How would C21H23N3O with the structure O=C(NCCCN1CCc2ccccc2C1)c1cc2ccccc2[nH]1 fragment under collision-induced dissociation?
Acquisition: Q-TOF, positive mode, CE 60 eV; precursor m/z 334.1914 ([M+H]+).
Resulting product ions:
146.0972(0.044) [C10H12N+]  144.0450(1.000) [C9H6NO+]  130.0655(0.033) [C9H8N+]  118.0657(0.033) [C8H8N+]  116.0500(0.267) [C8H6N+]  89.0390(0.181) [C7H5+]
Ion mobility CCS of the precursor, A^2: 183.6
